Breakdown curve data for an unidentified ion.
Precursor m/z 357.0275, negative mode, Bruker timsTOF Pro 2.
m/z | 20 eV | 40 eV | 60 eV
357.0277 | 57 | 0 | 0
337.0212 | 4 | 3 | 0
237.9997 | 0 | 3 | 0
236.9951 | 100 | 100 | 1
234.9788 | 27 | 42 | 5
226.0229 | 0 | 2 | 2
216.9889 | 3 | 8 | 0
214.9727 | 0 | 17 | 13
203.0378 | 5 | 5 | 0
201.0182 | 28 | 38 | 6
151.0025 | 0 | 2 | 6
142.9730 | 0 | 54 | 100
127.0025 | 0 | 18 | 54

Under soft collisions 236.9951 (C12H7ClFS-) leads; under hard collisions 142.9730 (C6H4ClS-) leads.
What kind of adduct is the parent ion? [M-H]-. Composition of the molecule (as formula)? C18H12ClFN2OS. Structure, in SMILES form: O=C(Nc1ccncc1)c1c(F)cccc1Sc1ccc(Cl)cc1.
